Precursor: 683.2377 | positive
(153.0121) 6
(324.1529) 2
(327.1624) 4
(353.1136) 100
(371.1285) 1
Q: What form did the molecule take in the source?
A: [2M+Na]+
Q: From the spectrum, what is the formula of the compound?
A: C14H22N2O5S
Q: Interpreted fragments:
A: 153.0121 C6H5N2OS+
Q: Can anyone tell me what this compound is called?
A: 4-({2-[1-(methoxymethyl)cyclobutyl]ethyl}sulfamoyl)-1-methyl-1H-pyrrole-2-carboxylic acid
Q: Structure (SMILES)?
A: COCC1(CCNS(=O)(=O)c2cc(C(=O)O)n(C)c2)CCC1
Q: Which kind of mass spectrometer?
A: Bruker timsTOF Pro 2
Q: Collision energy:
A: 40 eV
Q: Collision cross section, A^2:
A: 260.2
